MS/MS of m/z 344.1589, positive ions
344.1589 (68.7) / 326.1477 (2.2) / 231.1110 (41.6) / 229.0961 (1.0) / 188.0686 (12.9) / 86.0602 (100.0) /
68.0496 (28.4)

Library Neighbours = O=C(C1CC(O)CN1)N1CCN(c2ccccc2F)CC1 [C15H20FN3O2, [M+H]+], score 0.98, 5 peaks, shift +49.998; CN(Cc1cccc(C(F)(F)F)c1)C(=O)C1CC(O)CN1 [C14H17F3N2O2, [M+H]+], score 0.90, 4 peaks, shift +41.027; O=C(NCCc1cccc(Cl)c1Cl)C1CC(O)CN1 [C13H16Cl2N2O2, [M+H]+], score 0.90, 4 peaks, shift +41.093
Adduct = [M+H]+
Neutral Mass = 343.1508
Candidate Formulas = C9H20F3N9S (+0.5 ppm), C16H20F3N3O2 (+2.5 ppm), C10H23ClFN7O3 (-5.4 ppm), C11H23F2N5O3S (+7.7 ppm); 52 CHNOPSFCl formulas within 10 ppm
Formula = C16H20F3N3O2
Fragments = 231.1110 C11H14F3N2+, 86.0602 C4H8NO+, 68.0496 C4H6N+
Smiles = O=C(C1CC(O)CN1)N1CCN(c2cccc(C(F)(F)F)c2)CC1
Instrument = Bruker timsTOF Pro 2
Collision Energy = stepped 20/40/60 eV
Ccs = 177.9
